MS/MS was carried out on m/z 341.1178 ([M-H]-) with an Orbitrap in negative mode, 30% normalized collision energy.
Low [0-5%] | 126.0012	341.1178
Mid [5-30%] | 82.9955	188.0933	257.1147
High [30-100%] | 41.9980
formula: C16H18N6OS
fragments: 257.1147 C12H13N6O-; 188.0933 C9H10N5-; 41.9980 CNO-
groups: amide, thiophene, pyrazole
smiles: Cc1cc(C)n(-c2ccc(NCCNC(=O)c3cccs3)nn2)n1
